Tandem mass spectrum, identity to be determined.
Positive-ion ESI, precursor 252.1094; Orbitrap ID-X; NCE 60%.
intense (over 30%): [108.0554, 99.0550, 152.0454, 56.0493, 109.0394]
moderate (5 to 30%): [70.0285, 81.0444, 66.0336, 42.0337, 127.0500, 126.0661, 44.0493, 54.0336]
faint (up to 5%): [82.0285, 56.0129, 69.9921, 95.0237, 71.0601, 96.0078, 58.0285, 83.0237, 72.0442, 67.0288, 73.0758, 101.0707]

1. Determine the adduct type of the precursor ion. [M+H]+
2. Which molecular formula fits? C10H13N5O3
3. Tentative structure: n1ccc(NC(=O)N2CCNC(=O)C2)nc1OC
